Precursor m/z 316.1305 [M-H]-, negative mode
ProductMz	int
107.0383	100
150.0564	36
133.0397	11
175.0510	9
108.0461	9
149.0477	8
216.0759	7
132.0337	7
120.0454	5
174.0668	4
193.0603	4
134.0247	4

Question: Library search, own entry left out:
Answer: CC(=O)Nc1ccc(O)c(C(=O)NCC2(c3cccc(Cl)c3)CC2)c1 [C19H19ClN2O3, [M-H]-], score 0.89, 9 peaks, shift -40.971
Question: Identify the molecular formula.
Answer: C16H19N3O4
Question: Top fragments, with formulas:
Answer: 175.0510 C9H7N2O2-; 150.0564 C8H8NO2-; 133.0397 C7H5N2O-; 108.0461 C6H6NO-; 107.0383 C6H5NO-
Question: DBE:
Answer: 9
Question: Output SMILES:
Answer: CC(=O)Nc1ccc(O)c(C(=O)N2C3CCC2CC(=O)NC3)c1
Question: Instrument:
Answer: Bruker timsTOF Pro 2
Question: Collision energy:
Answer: 60 eV
Question: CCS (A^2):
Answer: 176.6
